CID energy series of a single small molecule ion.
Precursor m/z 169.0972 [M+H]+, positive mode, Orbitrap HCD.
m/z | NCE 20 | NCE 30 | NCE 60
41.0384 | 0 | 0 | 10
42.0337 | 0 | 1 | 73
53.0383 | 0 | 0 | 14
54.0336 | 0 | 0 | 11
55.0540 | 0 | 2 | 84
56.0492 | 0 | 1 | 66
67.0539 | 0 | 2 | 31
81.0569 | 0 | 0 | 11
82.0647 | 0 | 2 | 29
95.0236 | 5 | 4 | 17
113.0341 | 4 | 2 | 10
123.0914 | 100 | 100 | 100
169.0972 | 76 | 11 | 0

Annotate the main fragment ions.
123.0914 C7H11N2+
State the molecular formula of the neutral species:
C8H12N2O2
Structure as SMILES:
Cc1nn(CC(=O)O)c(C)c1C
